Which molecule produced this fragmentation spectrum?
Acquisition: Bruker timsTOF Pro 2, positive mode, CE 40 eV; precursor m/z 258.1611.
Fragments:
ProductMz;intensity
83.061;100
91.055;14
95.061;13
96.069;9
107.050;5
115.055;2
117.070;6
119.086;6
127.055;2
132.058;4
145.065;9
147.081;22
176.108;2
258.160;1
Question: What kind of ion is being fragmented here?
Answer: [M+H]+
Question: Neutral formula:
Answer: C15H19N3O
Question: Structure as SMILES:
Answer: Cn1cncc1CNCC1CCOc2ccccc21
